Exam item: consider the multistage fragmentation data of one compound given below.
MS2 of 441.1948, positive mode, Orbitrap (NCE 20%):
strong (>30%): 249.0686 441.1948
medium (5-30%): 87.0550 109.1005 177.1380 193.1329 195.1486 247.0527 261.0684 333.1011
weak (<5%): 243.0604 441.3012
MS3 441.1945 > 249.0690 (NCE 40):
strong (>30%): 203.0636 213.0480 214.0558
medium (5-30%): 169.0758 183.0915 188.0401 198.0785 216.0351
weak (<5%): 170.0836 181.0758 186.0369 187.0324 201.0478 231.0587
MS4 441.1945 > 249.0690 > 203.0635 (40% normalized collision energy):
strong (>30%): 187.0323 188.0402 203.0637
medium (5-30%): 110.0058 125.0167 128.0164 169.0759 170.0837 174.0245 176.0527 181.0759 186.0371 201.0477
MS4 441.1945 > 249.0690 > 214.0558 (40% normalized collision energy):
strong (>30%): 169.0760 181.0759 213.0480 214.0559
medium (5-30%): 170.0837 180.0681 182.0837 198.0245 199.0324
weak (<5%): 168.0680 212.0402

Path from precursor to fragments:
C23H29N4O3S+ -(C11H16N2O)-> C12H13N2O2S+ -(CH2O2)-> C11H11N2S+
C23H29N4O3S+ -(C11H16N2O)-> C12H13N2O2S+ -(H3O2)-> C12H10N2S+
ADDUCT	[M+H]+
FORMULA	C23H28N4O3S
SMILES	Cc1ccc(N2CN(CC(=O)NCCC3=CCCCC3)S(=O)(=O)c3cccnc32)cc1
